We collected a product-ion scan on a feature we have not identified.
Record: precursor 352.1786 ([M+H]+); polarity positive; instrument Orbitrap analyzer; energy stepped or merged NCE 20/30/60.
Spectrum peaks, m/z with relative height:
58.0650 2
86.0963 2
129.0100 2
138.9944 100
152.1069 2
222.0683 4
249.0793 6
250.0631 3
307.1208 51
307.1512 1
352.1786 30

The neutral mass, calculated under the [M+H]+ assumption, is 352.1786 - 1.0073 = 351.1713 Da.
The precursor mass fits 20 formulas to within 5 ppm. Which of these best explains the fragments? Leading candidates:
C18H26ClN3O2 -0.1 ppm, 99%
C17H26N3O3P +0.4 ppm, 99%
C13H23F2N5O4 -1.4 ppm, 99%
C16H22FN5O3 +1.9 ppm, 99%
Fragment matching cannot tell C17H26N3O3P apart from C18H26ClN3O2; the correct formula is C18H26ClN3O2 (-0.1 ppm, RDBE 7).
Here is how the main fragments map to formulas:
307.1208 C16H20ClN2O2+, loss of dimethylamine or ethylamine (C2H7N)
249.0793 C13H14ClN2O+, loss of C5H13NO
222.0683 C12H13ClNO+, loss of C6H14N2O
138.9944 C7H4ClO+, loss of C11H23N3O
For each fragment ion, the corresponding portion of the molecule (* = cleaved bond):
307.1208 *CCCNC(=O)C1CCN(C(=O)c2ccccc2Cl)CC1
222.0683 *C1CCN(C(=O)c2ccccc2Cl)CC1
138.9944 *C(=O)c1ccccc1Cl
Solution: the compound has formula C18H26ClN3O2 and SMILES CN(C)CCCNC(=O)C1CCN(C(=O)c2ccccc2Cl)CC1.
